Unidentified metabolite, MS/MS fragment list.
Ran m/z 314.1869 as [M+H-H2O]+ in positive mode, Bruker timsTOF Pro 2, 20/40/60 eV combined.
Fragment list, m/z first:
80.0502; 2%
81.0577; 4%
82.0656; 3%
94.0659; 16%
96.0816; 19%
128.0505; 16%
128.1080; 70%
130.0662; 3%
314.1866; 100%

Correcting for [M+H-H2O]+, the parent compound comes out at 314.1869 + 17.0033 = 331.1902 Da.
Candidates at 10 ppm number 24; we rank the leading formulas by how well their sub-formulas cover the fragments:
C18H25N3O3 +1.8 ppm, 100%
C12H26N7O2P +4.9 ppm, 88%
C11H22FN9O2 +6.5 ppm, 88%
C15H26FN3O4 -1.6 ppm, 86%
C16H30NO4P -3.2 ppm, 86%
Formula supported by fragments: C18H25N3O3, +1.8 ppm, RDBE 8.
Main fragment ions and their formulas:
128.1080 C7H14NO+, loss of C11H10N2O
128.0505 C9H6N+, loss of C9H18N2O2
96.0816 C6H10N+, loss of C12H14N2O2
94.0659 C6H8N+, loss of C12H16N2O2
81.0577 C5H7N+, loss of C13H17N2O2
Pretty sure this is O=C(NC1CCN(C)C1=O)NC1CCCCC1Oc1ccccc1 - formula checks out as C18H25N3O3.
Stereo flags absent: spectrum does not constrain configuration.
